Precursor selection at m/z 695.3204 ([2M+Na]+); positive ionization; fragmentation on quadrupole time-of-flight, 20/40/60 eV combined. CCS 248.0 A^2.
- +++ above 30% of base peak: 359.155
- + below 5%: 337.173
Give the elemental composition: C18H22F2N2O2.
